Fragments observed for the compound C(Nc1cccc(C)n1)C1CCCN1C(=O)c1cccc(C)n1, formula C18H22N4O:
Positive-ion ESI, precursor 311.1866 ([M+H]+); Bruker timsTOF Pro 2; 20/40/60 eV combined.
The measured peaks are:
mz,intensity
65.039,55
144.080,46
203.119,70
223.115,78
225.124,100
293.175,54
